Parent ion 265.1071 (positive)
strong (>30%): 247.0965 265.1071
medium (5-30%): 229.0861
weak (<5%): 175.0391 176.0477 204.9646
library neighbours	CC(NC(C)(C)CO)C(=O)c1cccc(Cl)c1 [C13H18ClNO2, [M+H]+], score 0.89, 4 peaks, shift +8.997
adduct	[M+H]+
formula	C14H16O5
fragments	247.0965 C14H15O4+, 229.0861 C14H13O3+, 175.0391 C10H7O3+
neutral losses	H2O (water) to 247.0965, H4O2 (two waters) to 229.0861
class	Phenylpropanoids and polyketides / Coumarins and derivatives
np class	Shikimates and Phenylpropanoids; Coumarins; Simple coumarins
name	(+)-Peusedanol
smiles	CC(C)(O)C(O)Cc1cc2ccc(=O)oc2cc1O
instrument	Orbitrap ID-X
collision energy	NCE 20%
